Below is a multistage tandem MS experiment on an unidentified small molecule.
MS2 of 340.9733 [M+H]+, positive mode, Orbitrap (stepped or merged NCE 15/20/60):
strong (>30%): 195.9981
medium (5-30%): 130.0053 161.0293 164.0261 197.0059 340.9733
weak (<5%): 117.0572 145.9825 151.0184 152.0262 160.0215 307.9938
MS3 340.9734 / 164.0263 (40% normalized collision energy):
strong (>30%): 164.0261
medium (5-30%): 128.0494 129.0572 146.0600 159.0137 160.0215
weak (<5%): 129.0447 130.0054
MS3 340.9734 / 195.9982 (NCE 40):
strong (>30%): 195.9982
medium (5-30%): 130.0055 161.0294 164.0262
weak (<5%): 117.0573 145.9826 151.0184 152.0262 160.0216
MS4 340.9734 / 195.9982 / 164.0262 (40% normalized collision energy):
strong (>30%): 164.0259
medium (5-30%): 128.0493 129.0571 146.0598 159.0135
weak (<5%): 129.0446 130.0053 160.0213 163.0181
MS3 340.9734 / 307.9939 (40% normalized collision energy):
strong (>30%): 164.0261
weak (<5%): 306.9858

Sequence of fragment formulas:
C14H11Cl2N2S2+, minus C5H4ClNS gives C9H7ClNS+, minus S gives C9H7ClN+
C14H11Cl2N2S2+, minus HS gives C14H10Cl2N2S+
formula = C14H10Cl2N2S2
smiles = Clc1ccc(SCC#CCSc2ccc(Cl)cn2)nc1
